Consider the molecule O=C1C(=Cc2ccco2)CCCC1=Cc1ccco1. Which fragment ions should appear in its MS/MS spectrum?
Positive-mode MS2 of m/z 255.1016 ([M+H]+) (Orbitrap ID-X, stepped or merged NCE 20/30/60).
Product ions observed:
HIGH (> 30 %): 226.0991,255.1015
MID (5–30 %): 79.0540,81.0333,91.0540,95.0489,128.0619,227.1068
